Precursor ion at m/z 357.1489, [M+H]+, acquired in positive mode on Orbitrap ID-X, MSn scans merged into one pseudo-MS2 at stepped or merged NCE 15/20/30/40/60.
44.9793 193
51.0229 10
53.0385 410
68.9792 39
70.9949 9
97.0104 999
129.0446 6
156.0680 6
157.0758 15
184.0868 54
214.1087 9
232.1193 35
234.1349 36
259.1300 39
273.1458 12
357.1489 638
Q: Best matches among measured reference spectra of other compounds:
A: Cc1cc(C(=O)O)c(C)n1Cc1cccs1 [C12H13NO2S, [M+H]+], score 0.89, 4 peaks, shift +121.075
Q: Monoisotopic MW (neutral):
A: 356.1419
Q: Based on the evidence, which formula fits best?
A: C17H20N6OS
Q: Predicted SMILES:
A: Cn1ncc2c(N3CCCCC3)nc(C(=O)NCc3cccs3)nc21
